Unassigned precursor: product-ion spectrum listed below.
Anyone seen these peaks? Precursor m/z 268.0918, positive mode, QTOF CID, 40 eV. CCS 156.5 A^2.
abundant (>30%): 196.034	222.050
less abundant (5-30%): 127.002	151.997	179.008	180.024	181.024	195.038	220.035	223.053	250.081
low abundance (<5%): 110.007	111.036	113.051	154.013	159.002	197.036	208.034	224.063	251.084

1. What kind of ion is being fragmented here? [M+H]+
2. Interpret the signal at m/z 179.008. C8H4FN2S+
3. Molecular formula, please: C12H14FN3OS
4. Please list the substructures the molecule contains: alcohol; aniline nitrogen; thiophene; pyrimidine; aryl fluoride
5. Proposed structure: c1(F)cnc(N(CC)CCO)nc1-c1ccsc1
6. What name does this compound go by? 2-{ethyl[5-fluoro-4-(thiophen-3-yl)pyrimidin-2-yl]amino}ethan-1-ol
